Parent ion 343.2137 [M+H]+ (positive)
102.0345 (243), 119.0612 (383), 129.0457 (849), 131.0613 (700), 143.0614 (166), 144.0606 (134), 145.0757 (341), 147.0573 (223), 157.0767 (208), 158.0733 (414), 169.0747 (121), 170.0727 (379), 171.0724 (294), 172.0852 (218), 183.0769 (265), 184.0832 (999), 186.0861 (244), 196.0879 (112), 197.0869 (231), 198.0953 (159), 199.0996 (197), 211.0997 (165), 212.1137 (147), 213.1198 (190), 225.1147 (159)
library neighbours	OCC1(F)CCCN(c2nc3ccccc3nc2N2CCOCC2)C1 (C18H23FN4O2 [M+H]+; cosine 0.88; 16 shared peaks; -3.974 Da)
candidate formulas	C19H26N4O2 (+2.5 ppm), C9H27FN10OS (-2.9 ppm), C14H24F2N8 (-8.1 ppm), C12H31N4O5P (+9.4 ppm), C17H25F3N4 (+9.6 ppm); 33 CHNOPSFCl formulas within 10 ppm
formula	C19H26N4O2
precursor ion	C19H27N4O2+
fragments	225.1147 C13H13N4+, 211.0997 C12H11N4+, 199.0996 C11H11N4+, 196.0879 C12H10N3+, 170.0727 C10H8N3+, 158.0733 C9H8N3+, 131.0613 C8H7N2+, 129.0457 C8H5N2+
name	1-{1-[3-(morpholin-4-yl)quinoxalin-2-yl]piperidin-3-yl}ethan-1-ol
smiles	CC(O)C1CCCN(c2nc3ccccc3nc2N2CCOCC2)C1
instrument	Bruker timsTOF Pro 2
collision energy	60 eV
ccs	182.2
